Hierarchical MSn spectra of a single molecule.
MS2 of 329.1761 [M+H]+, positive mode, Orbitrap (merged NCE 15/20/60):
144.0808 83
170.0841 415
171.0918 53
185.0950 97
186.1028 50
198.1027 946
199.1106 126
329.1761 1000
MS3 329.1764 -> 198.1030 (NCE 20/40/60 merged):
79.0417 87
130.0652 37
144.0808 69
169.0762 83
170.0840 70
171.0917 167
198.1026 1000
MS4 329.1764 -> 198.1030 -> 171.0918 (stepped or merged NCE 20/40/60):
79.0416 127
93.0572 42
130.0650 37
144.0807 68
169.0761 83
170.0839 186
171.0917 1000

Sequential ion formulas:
C21H21N4+ -(C9H9N)-> C12H12N3+ -(CHN)-> C11H11N2+
Question: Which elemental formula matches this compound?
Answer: C21H20N4
Question: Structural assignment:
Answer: c1ccc2c(CCNc3ccc(Nc4ccncc4)cc3)c[nH]c2c1
Question: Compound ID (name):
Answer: Serdemetan
